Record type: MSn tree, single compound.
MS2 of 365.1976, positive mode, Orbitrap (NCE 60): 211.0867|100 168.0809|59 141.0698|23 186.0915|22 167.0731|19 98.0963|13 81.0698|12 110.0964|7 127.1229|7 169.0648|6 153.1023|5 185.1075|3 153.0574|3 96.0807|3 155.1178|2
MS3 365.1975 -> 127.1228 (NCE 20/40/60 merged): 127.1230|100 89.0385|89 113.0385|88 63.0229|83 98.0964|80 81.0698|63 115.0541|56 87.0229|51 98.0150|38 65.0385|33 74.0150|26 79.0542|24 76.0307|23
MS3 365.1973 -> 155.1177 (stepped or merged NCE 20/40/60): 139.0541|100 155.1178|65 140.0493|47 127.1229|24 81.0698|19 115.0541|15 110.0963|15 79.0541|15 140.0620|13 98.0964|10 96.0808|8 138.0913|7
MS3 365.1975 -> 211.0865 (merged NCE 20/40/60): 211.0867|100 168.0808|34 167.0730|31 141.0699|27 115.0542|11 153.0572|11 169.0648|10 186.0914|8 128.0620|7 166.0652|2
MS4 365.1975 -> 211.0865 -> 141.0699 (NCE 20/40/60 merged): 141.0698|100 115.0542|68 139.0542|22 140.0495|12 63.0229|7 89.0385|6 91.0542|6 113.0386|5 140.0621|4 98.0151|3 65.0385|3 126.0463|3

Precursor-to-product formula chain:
C21H25N4O2+ -(C14H10N2O2)-> C7H15N2+
C21H25N4O2+ -(C13H10N2O)-> C8H15N2O+
C21H25N4O2+ -(C8H14N2O)-> C13H11N2O+
1. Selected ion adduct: [M+H]+
2. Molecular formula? C21H24N4O2
3. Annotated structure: Cc1nc(NC(=O)N2CC(=O)NC3CCCCC32)ccc1-c1ccccc1
